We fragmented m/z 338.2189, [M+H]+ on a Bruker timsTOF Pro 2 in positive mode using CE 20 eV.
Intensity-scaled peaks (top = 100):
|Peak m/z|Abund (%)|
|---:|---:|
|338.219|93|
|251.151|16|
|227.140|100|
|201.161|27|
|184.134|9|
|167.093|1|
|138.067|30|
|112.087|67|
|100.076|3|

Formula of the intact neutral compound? C16H27N5O3. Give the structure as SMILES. Cc1cc(NC(=O)NCC(C2CCOC2)N2CCOCC2)n(C)n1.
